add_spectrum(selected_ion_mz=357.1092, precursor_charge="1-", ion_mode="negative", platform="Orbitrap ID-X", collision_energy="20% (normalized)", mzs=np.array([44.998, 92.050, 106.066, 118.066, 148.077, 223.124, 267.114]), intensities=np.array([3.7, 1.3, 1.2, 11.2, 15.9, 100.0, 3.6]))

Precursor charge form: [M+HCOO]-
MONOISOTOPIC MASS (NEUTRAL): 312.1110
Best-fit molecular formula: C17H16N2O4
What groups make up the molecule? carbamate, benzene ring
Predicted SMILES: O=C(Nc1ccccc1)OCC1CN(c2ccccc2)C(=O)O1
